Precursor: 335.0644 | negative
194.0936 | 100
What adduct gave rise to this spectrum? [M-H]-
Candidate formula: C14H16N4O2S2
Precursor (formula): C14H15N4O2S2-
Suggested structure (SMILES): C(CC)(C(=O)Nc1nc(-c2cccs2)ns1)N1CCCC1=O
MS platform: Bruker timsTOF Pro 2
CE: 40 eV
Collision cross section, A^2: 181.8
